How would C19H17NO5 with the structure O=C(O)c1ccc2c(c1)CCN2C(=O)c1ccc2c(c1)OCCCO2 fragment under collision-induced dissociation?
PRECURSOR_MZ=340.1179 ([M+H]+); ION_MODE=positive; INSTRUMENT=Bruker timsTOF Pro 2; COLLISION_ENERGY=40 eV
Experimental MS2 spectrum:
177.0553	100
149.0238	12
128.0498	9
137.0236	4
146.0606	4
149.0600	3
172.0400	3
121.0650	3
121.0290	3
93.0704	2
107.0132	2
